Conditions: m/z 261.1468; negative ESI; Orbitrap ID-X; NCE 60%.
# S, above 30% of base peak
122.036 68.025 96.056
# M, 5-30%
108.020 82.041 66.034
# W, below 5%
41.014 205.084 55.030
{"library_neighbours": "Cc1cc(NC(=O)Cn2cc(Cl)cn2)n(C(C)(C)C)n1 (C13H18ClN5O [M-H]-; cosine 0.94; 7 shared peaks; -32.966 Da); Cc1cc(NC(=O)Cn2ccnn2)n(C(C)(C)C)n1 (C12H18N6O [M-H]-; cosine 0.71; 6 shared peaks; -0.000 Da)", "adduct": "[M-H]-", "candidate_formulas": "C12H18N6O (-0.5 ppm), C17H20F2 (+2.9 ppm), C7H18F4N6 (+4.5 ppm), C11H22N2O5 (+4.6 ppm); 7 CHNOPSFCl formulas within 5 ppm", "formula": "C12H18N6O", "fragments": "122.036 C5H4N3O-; 108.020 C4H2N3O-; 96.056 C4H6N3-; 82.041 C3H4N3-; 68.025 C2H2N3-; 66.034 C4H4N-", "smiles": "n1(C(C)(C)C)nc(C)cc1NC(=O)Cn1cncn1"}
